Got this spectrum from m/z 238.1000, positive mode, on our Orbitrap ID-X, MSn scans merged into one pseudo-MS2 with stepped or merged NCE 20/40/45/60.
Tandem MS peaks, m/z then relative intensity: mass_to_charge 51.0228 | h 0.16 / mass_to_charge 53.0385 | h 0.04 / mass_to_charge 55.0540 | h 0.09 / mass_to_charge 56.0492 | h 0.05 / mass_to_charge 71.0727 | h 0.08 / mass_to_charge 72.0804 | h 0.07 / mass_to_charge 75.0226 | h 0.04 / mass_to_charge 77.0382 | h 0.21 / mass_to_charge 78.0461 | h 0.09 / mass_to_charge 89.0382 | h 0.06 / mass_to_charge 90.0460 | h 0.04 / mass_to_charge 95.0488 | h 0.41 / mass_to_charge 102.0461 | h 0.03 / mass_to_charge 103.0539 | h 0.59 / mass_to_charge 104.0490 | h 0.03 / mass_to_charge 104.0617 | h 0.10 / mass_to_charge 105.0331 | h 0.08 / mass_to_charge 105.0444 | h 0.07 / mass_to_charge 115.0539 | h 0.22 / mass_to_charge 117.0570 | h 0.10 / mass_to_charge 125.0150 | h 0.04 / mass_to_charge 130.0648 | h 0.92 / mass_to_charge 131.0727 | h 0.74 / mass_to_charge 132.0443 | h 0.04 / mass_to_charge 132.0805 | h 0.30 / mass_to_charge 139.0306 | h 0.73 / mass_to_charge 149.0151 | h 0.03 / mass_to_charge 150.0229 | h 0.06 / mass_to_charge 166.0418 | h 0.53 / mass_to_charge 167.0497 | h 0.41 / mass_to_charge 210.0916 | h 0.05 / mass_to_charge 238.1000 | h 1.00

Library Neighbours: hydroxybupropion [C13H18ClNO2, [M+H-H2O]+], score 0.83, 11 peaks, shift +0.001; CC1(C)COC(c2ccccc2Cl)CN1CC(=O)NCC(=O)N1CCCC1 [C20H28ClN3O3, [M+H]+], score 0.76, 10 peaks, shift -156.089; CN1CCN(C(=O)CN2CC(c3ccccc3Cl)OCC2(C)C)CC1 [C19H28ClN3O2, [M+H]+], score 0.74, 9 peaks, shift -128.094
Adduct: [M+H-H2O]+
Candidate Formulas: C6H18ClN7S (0.0 ppm), C13H18ClNO2 (+2.7 ppm), C11H17N3O2S (-3.4 ppm), C9H11F2N7 (-4.4 ppm); 8 CHNOPSFCl formulas within 5 ppm
Formula: C13H18ClNO2
Fragments: 166.0418 C9H9ClN+, 139.0306 C8H8Cl+, 132.0805 C9H10N+, 131.0727 C9H9N+, 130.0648 C9H8N+, 115.0539 C9H7+, 103.0539 C8H7+, 95.0488 C6H7O+
Diagnostic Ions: 77.0382 = phenyl
Smiles: CC1NC(C)(C)COC1(O)c1cccc(Cl)c1
Name: Radafaxine
